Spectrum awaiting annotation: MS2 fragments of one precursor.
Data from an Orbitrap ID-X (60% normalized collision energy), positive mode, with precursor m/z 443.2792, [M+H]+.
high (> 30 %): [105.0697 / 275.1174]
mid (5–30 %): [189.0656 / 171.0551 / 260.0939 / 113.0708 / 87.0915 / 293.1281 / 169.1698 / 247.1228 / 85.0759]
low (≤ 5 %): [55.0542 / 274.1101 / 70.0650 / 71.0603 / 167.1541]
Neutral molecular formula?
C28H34N4O
SMILES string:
Cc1ccc(Cn2cc(-c3ccncc3)cc2C(=O)N2CCN(C3CCCCC3)CC2)cc1
State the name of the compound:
1-CYCLOHEXYL-4-{1-[(4-METHYLPHENYL)METHYL]-4-(PYRIDIN-4-YL)-1H-PYRROLE-2-CARBONYL}PIPERAZINE
